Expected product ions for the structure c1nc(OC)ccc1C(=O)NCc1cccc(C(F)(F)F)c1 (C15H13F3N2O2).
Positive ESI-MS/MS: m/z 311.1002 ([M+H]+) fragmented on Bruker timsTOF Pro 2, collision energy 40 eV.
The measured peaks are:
strong (>30%): 136.0402 [C7H6NO2+] 159.0425 [C8H6F3+]
medium (5-30%): 78.0343 [C5H4N+] 106.0296 108.0453 109.0519 [C6H7NO+] 122.0247 [C6H4NO2+] 138.0559 [C7H8NO2+] 248.0886 311.1004 [C15H14F3N2O2+]
Collision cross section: 175.4
